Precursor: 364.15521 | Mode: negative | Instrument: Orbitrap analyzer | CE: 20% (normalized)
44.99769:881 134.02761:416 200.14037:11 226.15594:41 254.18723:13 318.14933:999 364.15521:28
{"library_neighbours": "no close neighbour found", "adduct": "[M+HCOO]-", "neutral_mass": "319.1566", "candidate_formulas": "C13H25N3O4S (+1.3 ppm), C13H23ClFN5O (-1.6 ppm), C14H21N7S (-2.8 ppm), C8H20F3N7O3 (-3.0 ppm); 16 CHNOPSFCl formulas within 5 ppm", "formula": "C13H25N3O4S", "fragments": "318.14933 C13H24N3O4S-; 226.15594 C11H20N3O2-; 134.02761 C4H8NO2S-", "smiles": "CC1(C)COCCN1CCNC(=O)N1CCS(=O)(=O)CC1"}
